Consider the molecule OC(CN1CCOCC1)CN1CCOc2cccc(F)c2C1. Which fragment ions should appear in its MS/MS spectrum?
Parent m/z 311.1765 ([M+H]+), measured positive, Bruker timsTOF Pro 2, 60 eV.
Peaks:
70.066	6
72.081	3
100.076	100
109.045	5
123.061	19
125.040	4
144.102	15
180.082	5
Ion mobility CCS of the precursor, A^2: 164.6
